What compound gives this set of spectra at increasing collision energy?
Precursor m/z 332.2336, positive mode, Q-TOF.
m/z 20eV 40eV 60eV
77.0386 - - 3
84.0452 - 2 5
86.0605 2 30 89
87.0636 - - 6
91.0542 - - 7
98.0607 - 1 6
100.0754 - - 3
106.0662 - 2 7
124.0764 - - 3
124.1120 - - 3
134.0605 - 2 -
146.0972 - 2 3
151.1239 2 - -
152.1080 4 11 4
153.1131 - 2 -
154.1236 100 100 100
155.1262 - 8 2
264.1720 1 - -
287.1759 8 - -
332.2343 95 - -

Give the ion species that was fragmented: [M+H]+
Determine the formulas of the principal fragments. 154.1236 C9H16NO+; 152.1080 C9H14NO+; 86.0605 C4H8NO+
Which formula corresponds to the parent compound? C19H29N3O2
Structure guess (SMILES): CN(C)Cc1cccc(NC(=O)C2COCCN2CC2CCC2)c1
Compound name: 4-(cyclobutylmethyl)-N-{3-[(dimethylamino)methyl]phenyl}morpholine-3-carboxamide
